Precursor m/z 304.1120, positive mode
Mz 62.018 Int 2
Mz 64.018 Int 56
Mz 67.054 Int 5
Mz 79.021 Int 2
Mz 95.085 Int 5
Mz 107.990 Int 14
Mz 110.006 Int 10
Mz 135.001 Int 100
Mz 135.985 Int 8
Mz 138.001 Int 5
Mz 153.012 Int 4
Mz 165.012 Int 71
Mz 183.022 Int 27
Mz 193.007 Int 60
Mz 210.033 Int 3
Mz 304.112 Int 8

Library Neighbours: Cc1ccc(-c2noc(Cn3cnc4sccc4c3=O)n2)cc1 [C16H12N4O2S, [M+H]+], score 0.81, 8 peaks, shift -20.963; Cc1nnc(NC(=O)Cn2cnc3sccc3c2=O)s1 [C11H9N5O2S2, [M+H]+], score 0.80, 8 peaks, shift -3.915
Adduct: [M+H-H2O]+
Neutral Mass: 321.1147
Formula: C15H19N3O3S
Smiles: O=C(Cn1cnc2sccc2c1=O)NCC1(O)CCCCC1
Instrument: Orbitrap ID-X, MSn scans merged into one pseudo-MS2
Collision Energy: stepped or merged NCE 15/20/40/60
